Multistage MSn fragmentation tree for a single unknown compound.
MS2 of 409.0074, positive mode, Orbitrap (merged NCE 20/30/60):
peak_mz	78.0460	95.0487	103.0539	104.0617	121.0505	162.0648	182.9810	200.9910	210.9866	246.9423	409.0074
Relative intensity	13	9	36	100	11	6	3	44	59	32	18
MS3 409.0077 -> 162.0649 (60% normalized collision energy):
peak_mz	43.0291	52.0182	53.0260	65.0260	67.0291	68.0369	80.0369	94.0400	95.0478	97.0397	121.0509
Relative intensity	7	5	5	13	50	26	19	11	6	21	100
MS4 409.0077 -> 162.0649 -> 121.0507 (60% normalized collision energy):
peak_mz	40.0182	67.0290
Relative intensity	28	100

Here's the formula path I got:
C14H14BrN6O2S+ -(C8H8BrO2S)-> C6H6N6+ -(CHN2)-> C5H5N4+
- What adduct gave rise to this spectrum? [M+H]+
- Which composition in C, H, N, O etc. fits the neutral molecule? C14H13BrN6O2S
- Connectivity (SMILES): CCc1cc(S(=O)(=O)Nc2ncnn2-c2ncccn2)ccc1Br
